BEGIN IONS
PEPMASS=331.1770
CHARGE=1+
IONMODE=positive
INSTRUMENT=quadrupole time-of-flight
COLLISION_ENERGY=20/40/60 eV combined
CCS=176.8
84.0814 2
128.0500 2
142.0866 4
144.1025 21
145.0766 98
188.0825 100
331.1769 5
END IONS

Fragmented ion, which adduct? [M+H]+. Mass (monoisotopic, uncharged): 330.1692. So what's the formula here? C17H22N4O3. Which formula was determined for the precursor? C17H23N4O3+. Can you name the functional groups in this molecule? ester, methoxy, urea, benzene ring, piperidine, imidazole. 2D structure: COC(=O)C1CCCN(C(=O)NCc2nc3ccccc3n2C)C1. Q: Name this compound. methyl 1-{[(1-methyl-1H-1,3-benzodiazol-2-yl)methyl]carbamoyl}piperidine-3-carboxylate.
